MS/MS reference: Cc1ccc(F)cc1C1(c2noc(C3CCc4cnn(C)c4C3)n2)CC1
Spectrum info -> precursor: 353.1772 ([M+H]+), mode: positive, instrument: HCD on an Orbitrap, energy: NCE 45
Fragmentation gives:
W (below 5%): 149.0757 [C10H10F+], 109.0444 [C7H6F+], 191.0976 [C11H12FN2+], 133.0756 [C8H9N2+], 95.0488, 132.0806, 108.0804 [C7H10N+], 163.0866 [C9H11N2O+]
M (5-30%): 94.0647 [C6H8N+], 146.0597 [C9H8NO+], 224.0738 [C14H9FN2+]
S (above 30% of base peak): 135.0913 [C8H11N2+]
